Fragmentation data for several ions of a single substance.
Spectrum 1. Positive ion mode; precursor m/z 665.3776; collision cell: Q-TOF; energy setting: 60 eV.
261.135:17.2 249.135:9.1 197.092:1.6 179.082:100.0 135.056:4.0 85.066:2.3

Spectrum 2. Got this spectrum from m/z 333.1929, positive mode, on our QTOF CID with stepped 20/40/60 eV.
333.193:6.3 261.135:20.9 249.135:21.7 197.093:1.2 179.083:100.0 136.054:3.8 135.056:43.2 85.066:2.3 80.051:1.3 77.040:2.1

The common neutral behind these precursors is 332.1852 from 665.3776 as [2M+H]+; 332.1856 from 333.1929 as [M+H]+.
formula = C17H24N4O3
fragments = from the [M+H]+ precursor, 261.135 C13H17N4O2+; 249.135 C12H17N4O2+; 179.083 C9H11N2O2+; 136.054 C8H8O2+; 135.056 C7H7N2O+
smiles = CC1Cc2c(C(=O)N(CCC#N)C3CCOCC3)n[nH]c2C(C)O1
